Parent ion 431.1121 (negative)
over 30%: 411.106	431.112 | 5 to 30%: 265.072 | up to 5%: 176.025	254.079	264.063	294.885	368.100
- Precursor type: [M-H]-
- Identify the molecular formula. C21H16F4N4O2
- Which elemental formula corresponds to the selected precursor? C21H15F4N4O2-
- Predicted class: Trifluoromethylbenzenes
- SMILES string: CC1=C(C(=O)Nc2cc3cn[nH]c3cc2F)C(c2ccc(C(F)(F)F)cc2)CC(=O)N1
- Instrument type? Orbitrap ID-X
- CE: NCE 20
